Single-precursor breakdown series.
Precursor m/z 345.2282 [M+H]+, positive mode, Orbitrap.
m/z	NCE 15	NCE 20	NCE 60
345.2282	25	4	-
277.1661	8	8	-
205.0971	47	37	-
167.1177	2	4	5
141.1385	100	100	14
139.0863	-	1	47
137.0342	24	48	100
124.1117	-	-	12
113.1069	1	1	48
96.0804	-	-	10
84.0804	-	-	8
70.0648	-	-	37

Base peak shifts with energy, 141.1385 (C8H17N2+) first, then 137.0342 (C6H5N2O2+) at the top of the ramp.
Which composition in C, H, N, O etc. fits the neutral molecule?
C19H28N4O2
Propose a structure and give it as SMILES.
O=C(Nc1ccc(OC2CCCC2)nc1)N1CCC(N2CCCC2)C1
